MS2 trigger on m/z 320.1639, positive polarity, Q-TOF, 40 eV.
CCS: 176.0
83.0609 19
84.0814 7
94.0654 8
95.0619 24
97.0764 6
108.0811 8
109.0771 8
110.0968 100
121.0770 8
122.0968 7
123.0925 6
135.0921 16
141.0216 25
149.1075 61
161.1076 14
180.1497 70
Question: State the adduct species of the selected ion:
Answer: [M+H]+
Question: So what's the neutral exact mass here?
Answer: 319.1564
Question: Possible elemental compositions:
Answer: C16H22ClN5 (+0.8 ppm), C13H22F5NO2 (-1.4 ppm), C21H21NO2 (-1.9 ppm); 32 CHNOPSFCl formulas within 10 ppm
Question: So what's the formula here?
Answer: C16H22ClN5
Question: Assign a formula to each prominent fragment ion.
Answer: 180.1497 C10H18N3+; 161.1076 C10H13N2+; 149.1075 C9H13N2+; 141.0216 C6H6ClN2+; 135.0921 C8H11N2+; 110.0968 C7H12N+; 95.0619 C5H7N2+; 83.0609 C4H7N2+
Question: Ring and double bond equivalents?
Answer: 8
Question: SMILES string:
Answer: CN1CCCC(CNc2ccc(Cl)cn2)C1c1cncn1C
